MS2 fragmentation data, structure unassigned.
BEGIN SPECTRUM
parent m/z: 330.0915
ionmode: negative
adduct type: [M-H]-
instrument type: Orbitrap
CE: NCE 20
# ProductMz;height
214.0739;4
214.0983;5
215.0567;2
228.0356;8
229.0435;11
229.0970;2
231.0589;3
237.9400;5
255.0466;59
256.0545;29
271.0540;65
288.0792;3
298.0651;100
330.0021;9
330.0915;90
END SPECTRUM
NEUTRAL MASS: 331.0991
NEUTRAL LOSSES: CH4O (methanol) to 298.0651; C3H6O2 (C3H6O2 (methyl acetate or propionic acid)) to 256.0545
FORMULA: C16H17N3O3S
RDBE: 10
GROUPS: amide; methoxy; benzene ring; thiazole
SMILES: COc1cccc2c1N(C(=O)c1csc(NC(C)=O)n1)CCC2
